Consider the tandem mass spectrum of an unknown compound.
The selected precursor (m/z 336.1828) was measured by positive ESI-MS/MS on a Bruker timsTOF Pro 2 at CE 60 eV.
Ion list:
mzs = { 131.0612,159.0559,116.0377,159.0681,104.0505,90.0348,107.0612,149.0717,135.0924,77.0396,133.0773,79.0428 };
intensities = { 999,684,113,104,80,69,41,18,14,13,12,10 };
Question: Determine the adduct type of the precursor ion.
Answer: [M+H]+
Question: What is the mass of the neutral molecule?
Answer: 335.1746
Question: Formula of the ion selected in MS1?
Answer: C19H22N5O+
Question: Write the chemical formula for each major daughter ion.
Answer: 159.0559 C9H7N2O+, 131.0612 C8H7N2+, 116.0377 C7H4N2+, 104.0505 C7H6N+, 90.0348 C6H4N+
Question: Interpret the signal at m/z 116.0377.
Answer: C7H4N2+
Question: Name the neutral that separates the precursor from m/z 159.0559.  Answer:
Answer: C10H15N3
Question: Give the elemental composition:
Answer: C19H21N5O
Question: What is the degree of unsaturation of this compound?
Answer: 12
Question: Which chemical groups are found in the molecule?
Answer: amide; aniline nitrogen; benzene ring; pyridine; imidazole
Question: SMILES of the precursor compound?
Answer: Cn1cnc2cc(C(=O)N3CCCN(c4ccncc4)CC3)ccc21
